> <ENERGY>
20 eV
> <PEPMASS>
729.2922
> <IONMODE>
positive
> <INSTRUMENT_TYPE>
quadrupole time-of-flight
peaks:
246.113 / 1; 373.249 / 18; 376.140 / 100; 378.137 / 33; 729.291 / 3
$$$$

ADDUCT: [2M+Na]+
NEUTRAL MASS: 353.1506
FORMULA: C17H24ClN3O3
NAME: N-[2-(5-chloro-2-ethoxyphenyl)ethyl]-4-methyl-3-oxo-1,4-diazepane-1-carboxamide
SMILES: CCOc1ccc(Cl)cc1CCNC(=O)N1CCCN(C)C(=O)C1
